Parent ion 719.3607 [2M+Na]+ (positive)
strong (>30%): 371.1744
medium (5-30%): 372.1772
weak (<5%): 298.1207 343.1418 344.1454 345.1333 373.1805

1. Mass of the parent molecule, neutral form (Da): 348.1849
2. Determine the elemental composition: C19H25FN2O3
3. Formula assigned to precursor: C38H50F2N4NaO6+
4. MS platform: Bruker timsTOF Pro 2
5. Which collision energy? 20/40/60 eV combined
6. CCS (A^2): 253.4
